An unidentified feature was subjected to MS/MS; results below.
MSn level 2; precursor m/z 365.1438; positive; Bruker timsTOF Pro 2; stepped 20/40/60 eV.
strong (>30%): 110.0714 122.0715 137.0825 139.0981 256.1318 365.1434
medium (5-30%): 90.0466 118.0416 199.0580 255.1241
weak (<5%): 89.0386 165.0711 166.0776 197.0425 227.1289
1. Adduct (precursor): [M+H]+
2. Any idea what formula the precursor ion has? C20H21N4OS+
3. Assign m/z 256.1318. C14H16N4O+
4. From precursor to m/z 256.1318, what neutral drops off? C6H5S
5. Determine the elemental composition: C20H20N4OS
6. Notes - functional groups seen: amide; thioether; benzene ring
7. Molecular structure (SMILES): O=C(NCc1nnc2n1CCC2)C(Sc1ccccc1)c1ccccc1
